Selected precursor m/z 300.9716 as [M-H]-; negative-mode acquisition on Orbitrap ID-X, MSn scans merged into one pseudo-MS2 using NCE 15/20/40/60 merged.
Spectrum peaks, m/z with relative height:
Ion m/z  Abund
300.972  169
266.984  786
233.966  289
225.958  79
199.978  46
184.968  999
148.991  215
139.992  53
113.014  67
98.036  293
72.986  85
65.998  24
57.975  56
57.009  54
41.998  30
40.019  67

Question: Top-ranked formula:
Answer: C10H8Cl2N4OS
Question: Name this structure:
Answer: iKIX1
Question: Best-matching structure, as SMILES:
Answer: N#CCC(=O)NNC(=S)Nc1ccc(Cl)c(Cl)c1
